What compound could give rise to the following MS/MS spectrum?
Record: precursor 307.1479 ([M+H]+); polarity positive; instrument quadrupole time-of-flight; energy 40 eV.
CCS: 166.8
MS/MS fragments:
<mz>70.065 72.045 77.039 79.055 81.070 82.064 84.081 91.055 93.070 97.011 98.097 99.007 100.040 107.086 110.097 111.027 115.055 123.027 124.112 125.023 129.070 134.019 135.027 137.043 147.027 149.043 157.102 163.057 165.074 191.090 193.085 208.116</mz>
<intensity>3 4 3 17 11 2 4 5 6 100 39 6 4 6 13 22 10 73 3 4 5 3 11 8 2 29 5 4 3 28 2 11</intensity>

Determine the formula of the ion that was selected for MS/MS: C16H23N2O2S+
Identify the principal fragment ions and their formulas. 149.043 C9H9S+, 123.027 C7H7S+, 98.097 C6H12N+
Determine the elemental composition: C16H22N2O2S
Report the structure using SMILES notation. CC(=O)NCC(=O)N1CCCCCC1C=Cc1cccs1
